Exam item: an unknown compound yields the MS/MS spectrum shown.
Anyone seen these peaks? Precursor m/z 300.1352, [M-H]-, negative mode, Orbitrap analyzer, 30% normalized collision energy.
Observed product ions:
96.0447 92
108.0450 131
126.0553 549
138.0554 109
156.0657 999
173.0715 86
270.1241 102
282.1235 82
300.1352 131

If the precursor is [M-H]-, then M = 300.1352 + 1.0073 = 301.1425 Da.
At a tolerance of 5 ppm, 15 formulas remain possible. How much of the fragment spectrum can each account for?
C16H19N3O3 -0.5 ppm, 100%
C11H20ClN7O +2.3 ppm, 70%
C10H25Cl2N5O -3.8 ppm, 60%
C13H20FN3O4 -4.3 ppm, 96%
The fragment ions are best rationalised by C16H19N3O3 (delta -0.5 ppm, RDBE 9).
Assigned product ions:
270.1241 C15H16N3O2-, loss of formaldehyde (CH2O)
173.0715 C10H9N2O-, loss of C6H9NO2
156.0657 C7H10NO3-, loss of C9H8N2
138.0554 C7H8NO2-, loss of C9H10N2O
126.0553 C6H8NO2-, loss of C10H10N2O
108.0450 C6H6NO-, loss of C10H12N2O2
96.0447 C5H6NO-, loss of C11H12N2O2
Each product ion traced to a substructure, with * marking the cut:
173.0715 *C(O)c1ccc(-n2cccn2)cc1
156.0657 *C(O)CNC(=O)C1CCOC1
138.0554 *C(*)CNC(=O)C1CCOC1
126.0553 *CNC(=O)C1CCOC1
Confirmed: O=C(NCC(O)c1ccc(-n2cccn2)cc1)C1CCOC1 (C16H19N3O3).
